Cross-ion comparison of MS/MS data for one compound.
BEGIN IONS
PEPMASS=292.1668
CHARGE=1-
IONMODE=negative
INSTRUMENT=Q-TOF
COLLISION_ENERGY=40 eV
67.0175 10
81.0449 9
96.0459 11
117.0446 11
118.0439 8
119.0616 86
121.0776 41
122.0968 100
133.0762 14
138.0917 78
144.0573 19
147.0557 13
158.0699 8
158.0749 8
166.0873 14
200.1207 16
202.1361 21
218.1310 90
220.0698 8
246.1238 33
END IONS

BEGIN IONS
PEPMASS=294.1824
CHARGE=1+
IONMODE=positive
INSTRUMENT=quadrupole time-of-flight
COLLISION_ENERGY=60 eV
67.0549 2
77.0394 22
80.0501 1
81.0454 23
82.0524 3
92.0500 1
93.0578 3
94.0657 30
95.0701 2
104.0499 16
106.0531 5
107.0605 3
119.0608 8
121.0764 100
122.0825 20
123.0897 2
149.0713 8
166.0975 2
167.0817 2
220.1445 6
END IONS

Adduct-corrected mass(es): 293.1741 from 292.1668 as [M-H]-; 293.1751 from 294.1824 as [M+H]+.
FORMULA	C15H23N3O3
FRAGMENTS	from the [M+H]+ precursor, 121.0764 C7H9N2+, 119.0608 C7H7N2+, 104.0499 C7H6N+, 94.0657 C6H8N+, 81.0454 C4H5N2+
NAME	ethyl 2-({5H,6H,7H,8H-imidazo[1,5-a]pyridin-7-yl}formamido)-3-methylbutanoate
SMILES	n1cc2n(c1)CCC(C(=O)NC(C(=O)OCC)C(C)C)C2
